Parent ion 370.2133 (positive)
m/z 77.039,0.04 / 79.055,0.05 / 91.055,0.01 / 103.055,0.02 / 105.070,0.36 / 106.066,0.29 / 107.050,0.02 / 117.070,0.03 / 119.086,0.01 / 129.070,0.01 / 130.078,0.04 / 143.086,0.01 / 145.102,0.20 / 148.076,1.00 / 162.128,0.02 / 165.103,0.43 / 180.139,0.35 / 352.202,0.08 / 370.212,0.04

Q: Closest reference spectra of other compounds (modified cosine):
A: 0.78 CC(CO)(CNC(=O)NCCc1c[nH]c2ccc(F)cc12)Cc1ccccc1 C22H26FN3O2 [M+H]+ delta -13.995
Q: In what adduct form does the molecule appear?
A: [M+H]+
Q: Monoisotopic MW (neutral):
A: 369.2052
Q: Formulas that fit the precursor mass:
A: C21H27N3O3 (+2.1 ppm), C20H32ClNO3 (-2.8 ppm), C13H32ClN7OS (-4.7 ppm); 46 CHNOPSFCl formulas within 10 ppm
Q: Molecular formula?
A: C21H27N3O3
Q: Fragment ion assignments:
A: 165.103 C9H13N2O+, 148.076 C9H10NO+, 105.070 C8H9+
Q: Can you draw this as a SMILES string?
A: CC(=O)Nc1cccc(CNC(=O)NCC(CO)Cc2ccc(C)cc2)c1
Q: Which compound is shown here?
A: N-(3-{[({3-hydroxy-2-[(4-methylphenyl)methyl]propyl}carbamoyl)amino]methyl}phenyl)acetamide
Q: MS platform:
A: Bruker timsTOF Pro 2
Q: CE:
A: stepped 20/40/60 eV
Q: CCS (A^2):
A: 183.4
